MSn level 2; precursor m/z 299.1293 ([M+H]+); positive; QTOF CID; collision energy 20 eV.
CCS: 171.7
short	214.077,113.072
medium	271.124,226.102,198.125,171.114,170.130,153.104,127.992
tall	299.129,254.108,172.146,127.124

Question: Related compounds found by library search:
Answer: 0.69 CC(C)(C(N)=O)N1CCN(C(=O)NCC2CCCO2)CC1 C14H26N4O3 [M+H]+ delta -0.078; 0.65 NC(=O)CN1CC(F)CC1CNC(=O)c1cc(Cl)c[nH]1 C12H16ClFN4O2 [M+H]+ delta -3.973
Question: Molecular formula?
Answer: C11H18N6O2S
Question: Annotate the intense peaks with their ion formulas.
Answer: 254.108 C10H16N5OS+, 172.146 C8H18N3O+, 170.130 C8H16N3O+, 127.992 C3H2N3OS+, 127.124 C7H15N2+
Question: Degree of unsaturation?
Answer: 6
Question: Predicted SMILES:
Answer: CC(C)(C(N)=O)N1CCN(C(=O)Nc2cnns2)CC1
